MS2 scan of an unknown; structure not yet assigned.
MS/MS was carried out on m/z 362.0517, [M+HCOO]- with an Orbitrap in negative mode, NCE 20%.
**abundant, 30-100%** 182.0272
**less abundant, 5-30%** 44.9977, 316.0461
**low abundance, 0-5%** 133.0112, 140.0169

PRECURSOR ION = C17H16NO4S2-
FRAGMENTS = 316.0461 C16H14NO2S2-; 182.0272 C8H8NO2S-; 140.0169 C6H6NOS-
FORMULA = C16H15NO2S2
SMILES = CC(O)(CNC(=O)c1ccsc1)c1cc2ccccc2s1
